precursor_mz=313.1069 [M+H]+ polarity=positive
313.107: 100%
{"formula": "C18H16O5", "instrument": "Orbitrap ID-X", "collision_energy": "NCE 20%"}
